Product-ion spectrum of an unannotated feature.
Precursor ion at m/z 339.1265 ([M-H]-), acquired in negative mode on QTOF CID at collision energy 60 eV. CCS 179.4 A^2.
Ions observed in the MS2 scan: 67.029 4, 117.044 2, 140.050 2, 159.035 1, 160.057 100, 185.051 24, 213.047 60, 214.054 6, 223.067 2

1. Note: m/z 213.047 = C12H6FN2O-
2. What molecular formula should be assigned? C18H17FN4O2
3. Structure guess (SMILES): Cc1nc2cc(F)ccc2cc1C(=O)NC1CC(O)C1n1cccn1
